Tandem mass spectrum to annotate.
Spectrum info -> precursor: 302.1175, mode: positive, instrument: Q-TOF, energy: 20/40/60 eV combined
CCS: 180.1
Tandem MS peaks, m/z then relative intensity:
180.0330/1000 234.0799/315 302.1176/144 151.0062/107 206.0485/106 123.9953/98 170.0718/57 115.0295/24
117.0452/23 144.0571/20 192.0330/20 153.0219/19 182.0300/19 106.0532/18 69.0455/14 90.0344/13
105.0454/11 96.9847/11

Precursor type [M+H]+; M(neutral) = 302.1175 - 1.0073 = 301.1102 Da.
Accurate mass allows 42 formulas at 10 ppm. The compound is C15H16ClN5 (+2.7 ppm, 10 rings plus double bonds).
Fragment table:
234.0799 C12H13ClN3+, loss of C3H4N2
206.0485 C10H9ClN3+, loss of C5H8N2
180.0330 C8H7ClN3+, loss of C7H10N2
170.0718 C10H8N3+, loss of C5H9ClN2
151.0062 C7H4ClN2+, loss of C8H13N3
123.9953 C6H3ClN+, loss of C9H14N4
Cleaved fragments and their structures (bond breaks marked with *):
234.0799 *C1CCN(c2nc(C)c(C#N)cc2Cl)CC1
151.0062 *c1nc(C)c(C#N)cc1Cl
123.9953 *c1cc(Cl)c(*)nc1C
Conclusion: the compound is Cc1nc(N2CCC(n3ccnc3)CC2)c(Cl)cc1C#N, formula C15H16ClN5.
